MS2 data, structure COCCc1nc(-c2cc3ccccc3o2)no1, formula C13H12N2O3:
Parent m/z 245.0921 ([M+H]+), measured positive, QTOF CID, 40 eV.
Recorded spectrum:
mz,intensity
102.034,29
115.055,54
128.050,19
129.045,59
133.050,14
140.050,14
142.065,29
156.045,99
157.041,39
157.053,100
157.076,37
170.060,65
185.035,97
187.064,18
200.059,17
213.064,74
Collision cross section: 149.7
